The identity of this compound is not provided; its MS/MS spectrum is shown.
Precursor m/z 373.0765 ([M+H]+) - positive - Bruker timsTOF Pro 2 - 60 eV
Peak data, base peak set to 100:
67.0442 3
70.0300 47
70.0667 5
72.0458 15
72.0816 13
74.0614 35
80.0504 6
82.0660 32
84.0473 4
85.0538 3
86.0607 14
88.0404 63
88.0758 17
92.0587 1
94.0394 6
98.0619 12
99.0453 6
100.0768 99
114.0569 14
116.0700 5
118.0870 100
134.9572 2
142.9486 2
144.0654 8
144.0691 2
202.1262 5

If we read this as [M+H]+, the neutral should be 373.0765 - 1.0073 = 372.0692 Da.
Elemental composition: C15H21BrN2O4, +2.0 ppm, RDBE 6.
Fragment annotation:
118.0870 C5H12NO2+, loss of C10H10BrNO2
100.0768 C5H10NO+, loss of C10H12BrNO3; methylene-morpholinium
88.0404 C3H6NO2+, loss of C12H16BrNO2
74.0614 C3H8NO+, loss of C12H14BrNO3
70.0300 C3H4NO+, loss of C12H18BrNO3
Parts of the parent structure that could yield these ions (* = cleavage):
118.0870 *N1CCOC(CO)C1
100.0768 *CC1CN(*)CCO1
74.0614 *NCC(C)O*
Solution: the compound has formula C15H21BrN2O4 and SMILES CC(CNC(=O)N1CCOC(CO)C1)Oc1ccccc1Br.
